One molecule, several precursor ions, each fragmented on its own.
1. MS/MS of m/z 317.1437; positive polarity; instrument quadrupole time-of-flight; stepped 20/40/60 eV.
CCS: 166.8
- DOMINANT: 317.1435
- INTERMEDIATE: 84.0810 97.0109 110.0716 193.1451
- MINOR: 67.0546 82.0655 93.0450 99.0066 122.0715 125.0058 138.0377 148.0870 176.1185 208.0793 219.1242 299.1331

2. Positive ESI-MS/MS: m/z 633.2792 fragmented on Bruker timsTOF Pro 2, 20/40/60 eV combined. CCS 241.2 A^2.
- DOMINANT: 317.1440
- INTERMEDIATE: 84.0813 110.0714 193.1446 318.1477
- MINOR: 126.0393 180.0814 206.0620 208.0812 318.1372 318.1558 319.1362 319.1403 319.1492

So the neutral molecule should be 316.1364 from 317.1437 as [M+H]+, 316.1360 from 633.2792 as [2M+H]+.
FORMULA	C16H20N4OS
FRAGMENTS	from the [2M+H]+ precursor, 317.1440 C16H21N4OS+, 193.1446 C10H17N4+, 110.0714 C5H8N3+, 84.0813 C5H10N+
SMILES	Cc1ccc(NC2CCN(C(=O)Cc3cccs3)CC2)nn1
